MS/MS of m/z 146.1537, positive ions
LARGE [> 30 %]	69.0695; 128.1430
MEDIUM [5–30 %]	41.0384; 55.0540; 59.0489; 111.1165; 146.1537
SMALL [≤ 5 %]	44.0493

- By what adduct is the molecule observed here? [M+H]+
- MONOISOTOPIC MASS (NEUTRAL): 145.1467
- Possible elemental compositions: C8H19NO (-1.7 ppm)
- So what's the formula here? C8H19NO
- Write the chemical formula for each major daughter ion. 128.1430 C8H18N+, 69.0695 C5H9+, 41.0384 C3H5+
- Deduced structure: CC(N)CCCC(C)(C)O
- Which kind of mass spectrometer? Orbitrap ID-X
- CE: merged NCE 15/20/60
